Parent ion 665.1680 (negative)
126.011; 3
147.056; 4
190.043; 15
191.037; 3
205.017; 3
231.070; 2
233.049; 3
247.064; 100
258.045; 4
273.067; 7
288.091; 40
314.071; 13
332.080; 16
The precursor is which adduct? [2M-H]-
Formula: C16H16ClN3O3
Which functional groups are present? carboxylic acid; amide; benzene ring; pyrazole; aryl chloride
SMILES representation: Cc1nn(-c2ccc(Cl)cc2)cc1C(=O)N(CC(=O)O)C1CC1
Instrument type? Bruker timsTOF Pro 2
Collision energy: 60 eV
Collision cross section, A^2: 241.4
